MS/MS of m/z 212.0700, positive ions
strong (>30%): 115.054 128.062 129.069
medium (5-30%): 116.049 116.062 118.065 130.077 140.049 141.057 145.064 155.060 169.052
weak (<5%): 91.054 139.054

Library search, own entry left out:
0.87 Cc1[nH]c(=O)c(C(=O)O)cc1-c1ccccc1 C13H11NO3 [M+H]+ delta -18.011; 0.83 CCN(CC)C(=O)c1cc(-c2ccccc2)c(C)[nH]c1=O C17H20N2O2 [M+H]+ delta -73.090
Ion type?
[M+H-H2O]+
Formula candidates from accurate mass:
C8H12ClN5O (+1.1 ppm), C11H13F2NS (-1.7 ppm), C7H12N5O2P (+1.9 ppm), C13H11NO3 (-2.6 ppm), C5H13ClFN5O2 (-3.9 ppm); 7 CHNOPSFCl formulas within 5 ppm
Identify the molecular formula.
C13H11NO3
Please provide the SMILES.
Cc1cccc(-c2ccc(C(=O)O)c(=O)[nH]2)c1
Which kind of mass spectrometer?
Orbitrap ID-X
CE:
NCE 60
